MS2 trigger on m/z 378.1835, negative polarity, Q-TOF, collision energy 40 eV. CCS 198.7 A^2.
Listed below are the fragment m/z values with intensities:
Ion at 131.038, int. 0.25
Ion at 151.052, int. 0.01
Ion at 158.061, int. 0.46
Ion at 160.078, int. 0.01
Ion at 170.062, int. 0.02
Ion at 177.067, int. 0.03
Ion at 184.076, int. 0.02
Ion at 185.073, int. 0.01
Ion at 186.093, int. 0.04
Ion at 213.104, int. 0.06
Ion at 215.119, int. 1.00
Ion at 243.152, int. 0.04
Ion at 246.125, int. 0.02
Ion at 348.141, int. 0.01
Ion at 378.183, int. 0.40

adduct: [M-H]-
neutral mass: 379.1896
precursor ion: C22H24N3O3-
fragments: 243.152 C15H19N2O-, 215.119 C13H15N2O-, 213.104 C13H13N2O-, 186.093 C12H12NO-, 177.067 C9H9N2O2-, 158.061 C10H8NO-, 131.038 C8H5NO-
formula: C22H25N3O3
rdbe: 12
groups: amide, lactam, benzene ring, pyridine, piperidine
smiles: N1(C(=O)c2ccc(C)nc2OCC)CCC(C2C(=O)Nc3ccccc32)CC1
name: 3-[1-(2-ethoxy-6-methylpyridine-3-carbonyl)piperidin-4-yl]-2,3-dihydro-1H-indol-2-one
